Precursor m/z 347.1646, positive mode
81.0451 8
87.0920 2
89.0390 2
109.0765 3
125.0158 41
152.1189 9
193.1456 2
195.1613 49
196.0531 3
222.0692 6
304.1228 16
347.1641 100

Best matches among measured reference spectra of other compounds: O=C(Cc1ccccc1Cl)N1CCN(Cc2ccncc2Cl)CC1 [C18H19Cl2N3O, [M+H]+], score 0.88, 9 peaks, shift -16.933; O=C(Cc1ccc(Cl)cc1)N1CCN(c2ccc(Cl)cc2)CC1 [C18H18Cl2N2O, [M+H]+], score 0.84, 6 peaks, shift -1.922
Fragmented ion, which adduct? [M+H]+
Candidate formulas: C18H25F3OS (-1.4 ppm), C18H23ClN4O (+3.7 ppm), C15H23FN2O6 (+9.6 ppm); 62 CHNOPSFCl formulas within 10 ppm
Predicted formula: C18H23ClN4O
Determine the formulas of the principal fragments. 304.1228 C16H19ClN3O+; 222.0692 C12H13ClNO+; 196.0531 C10H11ClNO+; 195.1613 C10H19N4+; 152.1189 C8H14N3+; 125.0158 C7H6Cl+; 109.0765 C6H9N2+; 81.0451 C4H5N2+
Identify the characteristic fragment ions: 125.0158 = chlorobenzyl
Tentative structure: O=C(Cc1ccccc1Cl)N1CCN(CCCc2cn[nH]c2)CC1
MS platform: Bruker timsTOF Pro 2
Energy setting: stepped 20/40/60 eV
CCS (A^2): 181.0
